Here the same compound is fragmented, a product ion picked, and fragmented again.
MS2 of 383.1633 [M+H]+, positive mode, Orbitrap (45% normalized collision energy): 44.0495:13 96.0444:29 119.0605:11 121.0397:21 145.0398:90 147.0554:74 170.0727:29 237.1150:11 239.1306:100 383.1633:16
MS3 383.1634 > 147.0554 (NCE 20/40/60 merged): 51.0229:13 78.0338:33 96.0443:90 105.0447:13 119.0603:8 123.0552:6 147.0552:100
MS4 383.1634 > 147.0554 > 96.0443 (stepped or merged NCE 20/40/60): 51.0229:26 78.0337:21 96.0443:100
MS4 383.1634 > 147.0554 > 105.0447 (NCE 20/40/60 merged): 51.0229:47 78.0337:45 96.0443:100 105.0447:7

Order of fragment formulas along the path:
C19H20FN6O2+ -(C11H13FN4O)-> C8H7N2O+ -(C3HN)-> C5H6NO+
C19H20FN6O2+ -(C11H13FN4O)-> C8H7N2O+ -(C2H2O)-> C6H5N2+
FORMULA: C19H19FN6O2
SMILES: Cc1nc(N2CC3CN(c4cc(=O)n5ccccc5n4)CC3C2)[nH]c(=O)c1F
